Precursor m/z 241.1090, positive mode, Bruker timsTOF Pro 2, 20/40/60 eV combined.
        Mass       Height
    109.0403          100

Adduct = [M+H]+
Formula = C13H12N4O
Rdbe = 10
Groups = benzene ring; pyrazole
Smiles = Cc1cccc(-c2noc(-c3cc(C)n[nH]3)n2)c1
